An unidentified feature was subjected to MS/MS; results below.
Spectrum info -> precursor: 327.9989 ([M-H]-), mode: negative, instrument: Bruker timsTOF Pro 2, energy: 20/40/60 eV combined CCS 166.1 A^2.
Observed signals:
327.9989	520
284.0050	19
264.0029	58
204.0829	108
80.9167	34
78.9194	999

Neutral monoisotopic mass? 329.0063. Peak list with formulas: 264.0029 C12H11BrNO-, 204.0829 C12H11FNO-, 78.9194 Br-. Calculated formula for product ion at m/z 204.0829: C12H11FNO-. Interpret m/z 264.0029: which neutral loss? CHFO2. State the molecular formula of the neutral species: C13H13BrFNO3. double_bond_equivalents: 7. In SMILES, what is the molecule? OC(=O)C1CCCCN1C(=O)c1cc(F)cc(Br)c1. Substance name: 1-(3-bromo-5-fluorobenzoyl)piperidine-2-carboxylic acid.
